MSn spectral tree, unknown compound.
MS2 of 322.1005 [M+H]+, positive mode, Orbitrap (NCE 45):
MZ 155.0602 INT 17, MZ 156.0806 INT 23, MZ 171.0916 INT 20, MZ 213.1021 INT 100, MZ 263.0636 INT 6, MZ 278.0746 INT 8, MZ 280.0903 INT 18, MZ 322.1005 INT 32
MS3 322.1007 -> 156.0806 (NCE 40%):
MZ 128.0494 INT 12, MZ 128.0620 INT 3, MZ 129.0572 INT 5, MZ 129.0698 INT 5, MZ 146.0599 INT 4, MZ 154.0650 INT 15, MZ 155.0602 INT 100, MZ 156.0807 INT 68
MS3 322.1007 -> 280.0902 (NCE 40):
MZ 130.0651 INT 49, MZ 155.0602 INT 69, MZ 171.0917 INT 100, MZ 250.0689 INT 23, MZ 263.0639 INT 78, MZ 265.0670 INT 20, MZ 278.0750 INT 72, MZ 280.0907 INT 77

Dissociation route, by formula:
C18H16N3OS+ -(C7H6N2OS)-> C11H10N+
C18H16N3OS+ -(C2H2O)-> C16H14N3S+
formula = C18H15N3OS
smiles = CC(=O)N1N=C(c2cccs2)CC1c1ccc2ncccc2c1
